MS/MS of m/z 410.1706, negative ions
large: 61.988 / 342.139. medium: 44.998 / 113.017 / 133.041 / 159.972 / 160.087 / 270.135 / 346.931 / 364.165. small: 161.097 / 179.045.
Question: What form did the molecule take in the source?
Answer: [M+HCOO]-
Question: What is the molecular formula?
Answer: C21H23N3O3
Question: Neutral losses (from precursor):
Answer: CH2O2 (formic acid from the adduct) to 364.165
Question: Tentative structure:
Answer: C(Cn1cc(-c2ccoc2)cn1)NC(=O)C1(c2ccccc2)CCOCC1
Question: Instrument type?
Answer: Orbitrap ID-X, MSn scans merged into one pseudo-MS2
Question: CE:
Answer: merged NCE 15/20/40/60
